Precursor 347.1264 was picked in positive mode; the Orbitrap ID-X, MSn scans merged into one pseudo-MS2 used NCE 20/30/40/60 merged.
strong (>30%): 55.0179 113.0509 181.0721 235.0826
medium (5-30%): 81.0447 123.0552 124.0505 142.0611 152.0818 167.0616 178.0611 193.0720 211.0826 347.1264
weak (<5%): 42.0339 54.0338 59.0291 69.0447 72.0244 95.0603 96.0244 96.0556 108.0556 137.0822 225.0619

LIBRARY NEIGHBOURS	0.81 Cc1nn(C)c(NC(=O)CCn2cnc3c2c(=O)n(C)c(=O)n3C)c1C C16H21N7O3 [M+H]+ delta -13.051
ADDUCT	[M+H]+
FORMULA	C15H15FN6O3
RDBE	11
SMILES	Cn1c(=O)c2c(ncn2CCC(=O)Nc2ccncc2F)n(C)c1=O
